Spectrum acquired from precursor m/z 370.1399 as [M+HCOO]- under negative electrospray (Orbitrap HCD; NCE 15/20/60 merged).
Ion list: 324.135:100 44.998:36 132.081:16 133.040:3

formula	C18H19N3O3
precursor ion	C19H20N3O5-
smiles	O=C(NCc1ccccn1)C1COCC(=O)N1Cc1ccccc1
